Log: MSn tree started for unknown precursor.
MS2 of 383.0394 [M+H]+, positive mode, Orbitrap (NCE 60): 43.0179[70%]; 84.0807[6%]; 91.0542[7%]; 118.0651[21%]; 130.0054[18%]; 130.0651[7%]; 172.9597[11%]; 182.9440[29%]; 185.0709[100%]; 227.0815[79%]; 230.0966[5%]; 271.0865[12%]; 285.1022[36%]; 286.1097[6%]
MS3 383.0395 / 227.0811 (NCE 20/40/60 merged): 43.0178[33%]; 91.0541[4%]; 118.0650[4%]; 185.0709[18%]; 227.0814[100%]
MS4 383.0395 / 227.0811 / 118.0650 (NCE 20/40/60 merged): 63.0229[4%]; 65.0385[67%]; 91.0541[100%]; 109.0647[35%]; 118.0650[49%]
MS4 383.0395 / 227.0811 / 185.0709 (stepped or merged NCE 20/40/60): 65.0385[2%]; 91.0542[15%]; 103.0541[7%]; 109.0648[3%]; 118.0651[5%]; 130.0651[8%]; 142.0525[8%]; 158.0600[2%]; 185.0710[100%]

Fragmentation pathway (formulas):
C19H16BrN2O2+, minus C6H5Br gives C13H11N2O2+, minus C2H2O gives C11H9N2O+
Formula: C19H15BrN2O2
Smiles: CC(=O)c1nn(-c2cccc(C)c2)cc1C(=O)c1cccc(Br)c1
